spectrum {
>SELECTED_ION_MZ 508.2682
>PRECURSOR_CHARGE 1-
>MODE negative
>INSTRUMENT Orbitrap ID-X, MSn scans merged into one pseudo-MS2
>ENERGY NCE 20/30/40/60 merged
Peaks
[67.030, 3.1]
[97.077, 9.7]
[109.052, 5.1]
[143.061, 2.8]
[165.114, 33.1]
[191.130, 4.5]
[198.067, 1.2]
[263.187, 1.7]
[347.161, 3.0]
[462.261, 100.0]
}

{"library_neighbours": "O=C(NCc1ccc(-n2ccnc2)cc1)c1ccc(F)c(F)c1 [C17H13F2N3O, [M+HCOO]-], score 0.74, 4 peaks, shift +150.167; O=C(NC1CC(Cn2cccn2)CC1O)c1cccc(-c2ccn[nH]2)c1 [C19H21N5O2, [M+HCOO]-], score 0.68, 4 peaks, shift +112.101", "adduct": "[M+HCOO]-", "formula": "C25H33N7O2", "neutral_losses": "CH2O2 (formic acid from the adduct) to 462.261", "rdbe": "13", "groups": "amide; alcohol; benzene ring; imidazole; pyrimidine", "smiles": "CCCCNc1ncc(C(=O)NCc2ccc(-n3ccnc3)cc2)c(NC2CCC(O)CC2)n1"}
